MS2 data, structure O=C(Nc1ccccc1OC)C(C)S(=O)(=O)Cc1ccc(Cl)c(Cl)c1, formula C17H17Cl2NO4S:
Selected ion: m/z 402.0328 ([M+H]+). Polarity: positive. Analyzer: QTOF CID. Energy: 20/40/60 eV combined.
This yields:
m/z (Th);Rel. Int.;ion
158.977;100;C7H5Cl2+
123.069;32;C7H9NO+
179.095;24;C10H13NO2+
282.043;21;
108.045;19;C6H6NO+
CCS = 174.8
